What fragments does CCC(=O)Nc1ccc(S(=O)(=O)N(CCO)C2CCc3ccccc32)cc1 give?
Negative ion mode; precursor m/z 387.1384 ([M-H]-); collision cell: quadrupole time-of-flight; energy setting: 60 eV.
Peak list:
mz=147.069 RelativeIntensity=100.0; mz=118.030 RelativeIntensity=48.7; mz=134.025 RelativeIntensity=20.2; mz=163.064 RelativeIntensity=7.6; mz=91.043 RelativeIntensity=7.4; mz=197.003 RelativeIntensity=6.1; mz=92.050 RelativeIntensity=3.1; mz=181.991 RelativeIntensity=2.6
Ion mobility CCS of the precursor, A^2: 194.2
